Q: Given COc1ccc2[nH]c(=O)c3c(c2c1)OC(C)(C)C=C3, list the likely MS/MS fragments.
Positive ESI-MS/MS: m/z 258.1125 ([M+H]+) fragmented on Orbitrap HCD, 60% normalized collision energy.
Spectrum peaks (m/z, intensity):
m/e	RA
55.0177	0.39
79.0539	0.40
81.0696	0.53
122.0598	0.96
158.0601	0.19
160.0756	0.35
169.0885	0.21
170.0600	0.26
173.0472	0.50
173.0834	0.27
186.0549	0.23
188.0706	0.25
197.0834	1.00
200.0705	0.52
201.0419	0.23
204.0656	0.43
215.0943	0.19
216.0658	0.93
228.0657	0.58
242.0814	0.31
